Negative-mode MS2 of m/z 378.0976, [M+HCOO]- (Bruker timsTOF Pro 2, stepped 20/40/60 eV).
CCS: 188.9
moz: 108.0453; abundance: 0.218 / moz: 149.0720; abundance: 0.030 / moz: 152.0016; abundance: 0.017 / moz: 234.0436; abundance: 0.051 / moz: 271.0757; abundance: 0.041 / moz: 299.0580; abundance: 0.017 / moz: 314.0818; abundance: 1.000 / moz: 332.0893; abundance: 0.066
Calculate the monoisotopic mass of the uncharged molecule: 333.0993. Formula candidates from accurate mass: C15H16ClN5O2 (+0.4 ppm), C11H21ClFNO7 (+1.0 ppm), C20H15NO4 (-2.1 ppm), C12H16FN3O7 (+6.5 ppm), C15H21ClFNO2S (+8.5 ppm); 73 CHNOPSFCl formulas within 10 ppm. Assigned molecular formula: C15H16ClN5O2. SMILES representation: N1(c2ccc(Cl)c(C#N)n2)CCCC(O)(Cc2nc(C)no2)C1. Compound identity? 3-chloro-6-{3-hydroxy-3-[(3-methyl-1,2,4-oxadiazol-5-yl)methyl]piperidin-1-yl}pyridine-2-carbonitrile.
